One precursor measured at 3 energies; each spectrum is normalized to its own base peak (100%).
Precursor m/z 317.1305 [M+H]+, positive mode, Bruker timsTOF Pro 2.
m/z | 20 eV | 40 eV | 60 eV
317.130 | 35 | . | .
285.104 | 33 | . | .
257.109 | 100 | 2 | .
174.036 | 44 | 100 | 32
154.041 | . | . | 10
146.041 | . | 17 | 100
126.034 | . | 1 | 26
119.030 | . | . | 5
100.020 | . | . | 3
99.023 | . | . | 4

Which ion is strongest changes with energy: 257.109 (C15H14FN2O+) at the low end, 146.041 (C9H5FN+) at the high end.
{"fragments": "285.104 C16H14FN2O2+; 257.109 C15H14FN2O+; 174.036 C10H5FNO+; 146.041 C9H5FN+; 126.034 C9H4N+", "formula": "C17H17FN2O3", "smiles": "COC(=O)C1CCCCN1C(=O)c1cc(F)cc2cccnc12", "name": "methyl 1-(6-fluoroquinoline-8-carbonyl)piperidine-2-carboxylate"}
